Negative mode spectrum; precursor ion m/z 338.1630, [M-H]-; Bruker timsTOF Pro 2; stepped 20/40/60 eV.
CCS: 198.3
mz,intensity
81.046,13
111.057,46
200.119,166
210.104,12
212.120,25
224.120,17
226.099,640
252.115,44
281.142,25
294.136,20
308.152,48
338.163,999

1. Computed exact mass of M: 339.1695
2. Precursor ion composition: C18H20N5O2-
3. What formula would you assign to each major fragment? 308.152 C17H18N5O-; 226.099 C13H12N3O-; 200.119 C12H14N3-; 111.057 C5H7N2O-
4. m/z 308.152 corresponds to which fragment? C17H18N5O-
5. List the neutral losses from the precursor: CH2O (formaldehyde) to 308.152
6. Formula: C18H21N5O2
7. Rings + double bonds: 11
8. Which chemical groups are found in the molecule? amide; alcohol; benzene ring; pyrazole
9. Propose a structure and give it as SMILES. Cc1cc(C)c(-c2cc(NC(=O)c3cnn(CCO)c3)[nH]n2)cc1C
